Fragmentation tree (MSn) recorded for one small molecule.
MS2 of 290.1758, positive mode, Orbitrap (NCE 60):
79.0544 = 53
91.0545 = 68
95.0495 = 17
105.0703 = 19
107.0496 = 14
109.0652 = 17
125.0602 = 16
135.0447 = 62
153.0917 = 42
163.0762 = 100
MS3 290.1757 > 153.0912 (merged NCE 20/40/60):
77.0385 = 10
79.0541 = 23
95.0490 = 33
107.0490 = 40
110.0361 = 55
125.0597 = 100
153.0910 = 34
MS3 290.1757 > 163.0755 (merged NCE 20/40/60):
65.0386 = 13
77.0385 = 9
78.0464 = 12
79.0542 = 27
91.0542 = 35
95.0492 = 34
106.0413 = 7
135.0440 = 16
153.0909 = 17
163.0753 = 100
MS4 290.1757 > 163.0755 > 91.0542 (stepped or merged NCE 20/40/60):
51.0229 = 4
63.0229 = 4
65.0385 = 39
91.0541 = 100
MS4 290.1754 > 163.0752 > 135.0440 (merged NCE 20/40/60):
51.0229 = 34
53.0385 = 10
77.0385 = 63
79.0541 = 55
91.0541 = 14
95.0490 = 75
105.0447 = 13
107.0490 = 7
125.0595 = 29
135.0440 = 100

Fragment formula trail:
C17H24NO3+ -(C7H13NO)-> C10H11O2+ -(C3H4O2)-> C7H7+
C17H24NO3+ -(C7H13NO)-> C10H11O2+ -(C2H4)-> C8H7O2+
1. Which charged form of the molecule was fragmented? [M+H]+
2. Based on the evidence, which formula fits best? C17H23NO3
3. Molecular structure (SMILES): c1cc(C(=O)N2CCC3(CCO3)CC2)cc(OCC)c1C
